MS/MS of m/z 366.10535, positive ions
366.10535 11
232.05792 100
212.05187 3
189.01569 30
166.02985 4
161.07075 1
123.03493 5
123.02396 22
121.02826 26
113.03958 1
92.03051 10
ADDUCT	[M+H]+
CANDIDATE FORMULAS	C17H14F3N3O3 (-1.8 ppm), C13H20ClN3O7 (-2.5 ppm), C12H26ClFNO4PS (-3.3 ppm), C16H20N3O3PS (+4.9 ppm); 64 CHNOPSFCl formulas within 5 ppm
FORMULA	C17H14F3N3O3
FRAGMENTS	232.05792 C10H9F3NO2+, 189.01569 C8H4F3O2+, 121.02826 C7H5O2+
RDBE	11
SMILES	O=C(NCCn1cc(-c2ccco2)cn1)c1ccccc1OC(F)(F)F
INSTRUMENT	Orbitrap ID-X
COLLISION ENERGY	merged NCE 20/30/60
